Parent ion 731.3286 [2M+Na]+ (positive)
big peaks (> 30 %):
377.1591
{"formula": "C19H22N4O3", "instrument": "Bruker timsTOF Pro 2", "collision_energy": "20/40/60 eV combined", "ccs": "260.2"}
